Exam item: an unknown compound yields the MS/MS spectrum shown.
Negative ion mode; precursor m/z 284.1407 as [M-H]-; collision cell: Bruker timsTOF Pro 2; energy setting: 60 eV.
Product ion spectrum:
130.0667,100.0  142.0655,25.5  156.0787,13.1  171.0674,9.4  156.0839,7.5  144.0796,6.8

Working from [M-H]-: M = 284.1407 + 1.0073 = 285.1480 Da.
With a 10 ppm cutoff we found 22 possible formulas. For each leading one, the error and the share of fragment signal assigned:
C7H21FN7O2P +0.5 ppm, 94%
C16H19N3O2 +0.9 ppm, 94%
C14H24NO3P -4.9 ppm, 90%
Result: C16H19N3O2 (+0.9 ppm, RDBE 9). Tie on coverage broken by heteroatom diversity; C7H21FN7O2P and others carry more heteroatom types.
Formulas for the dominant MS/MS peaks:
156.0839 C11H10N-, loss of C5H8N2O2
142.0655 C10H8N-, loss of C6H10N2O2
130.0667 C9H8N-, loss of C7H10N2O2
Annotated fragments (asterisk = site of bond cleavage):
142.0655 *Cc1c[nH]c2c(C)cccc12
130.0667 *c1c[nH]c2c(C)cccc12
Verdict: CCN1CN(C(=O)Cc2c[nH]c3c(C)cccc23)CC1=O (formula C16H19N3O2).
